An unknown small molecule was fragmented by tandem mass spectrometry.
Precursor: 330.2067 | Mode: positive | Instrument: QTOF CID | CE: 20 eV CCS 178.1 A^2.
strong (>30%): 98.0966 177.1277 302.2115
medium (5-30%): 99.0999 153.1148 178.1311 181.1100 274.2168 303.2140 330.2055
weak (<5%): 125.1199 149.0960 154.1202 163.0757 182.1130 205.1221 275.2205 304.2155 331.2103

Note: [M+H-NH3]+ assumed; M = 330.2067 + 16.0193 = 346.2260 Da.
Candidate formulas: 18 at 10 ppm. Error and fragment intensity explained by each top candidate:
C20H30N2O3 +1.0 ppm, 87%
C13H30N8OS -1.0 ppm, 82%
C10H28F2N8O3 +2.1 ppm, 84%
C15H31ClN6O +3.4 ppm, 82%
Coverage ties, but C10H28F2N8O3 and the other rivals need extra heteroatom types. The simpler C20H30N2O3 is right (+1.0 ppm; RDBE 7).
Assign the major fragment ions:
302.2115 C19H28NO2+, loss of carbon monoxide (CO)
274.2168 C18H28NO+, loss of C2O2
181.1100 C10H15NO2+, loss of C10H13O
177.1277 C12H17O+, loss of C8H11NO2
98.0966 C6H12N+, loss of C14H16O3
Suggested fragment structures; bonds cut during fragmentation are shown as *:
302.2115 *C1CC(C)CCN1C(=O)C(C)Oc1cc(C)ccc1C(C)C
181.1100 *C(=O)C1CC(C)CCN1C(=O)C(*)C
177.1277 *C(C)Oc1cc(C)ccc1C(C)C
98.0966 *C1CC(C)CCN1*
Spectrum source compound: Cc1ccc(C(C)C)c(OC(C)C(=O)N2CCC(C)CC2C(N)=O)c1, C20H30N2O3.
